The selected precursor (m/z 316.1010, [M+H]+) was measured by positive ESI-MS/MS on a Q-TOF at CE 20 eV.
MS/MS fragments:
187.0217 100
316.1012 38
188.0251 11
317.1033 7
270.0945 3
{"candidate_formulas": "C11H23Cl2N3OS (-0.5 ppm), C17H17NO3S (+2.6 ppm), C8H18ClN5O6 (-2.7 ppm), C14H16ClF2N3O (-4.0 ppm); 48 CHNOPSFCl formulas within 10 ppm", "formula": "C17H17NO3S", "smiles": "CC1(C(=O)O)CCN(C(=O)c2sccc2-c2ccccc2)C1", "name": "3-methyl-1-(3-phenylthiophene-2-carbonyl)pyrrolidine-3-carboxylic acid"}
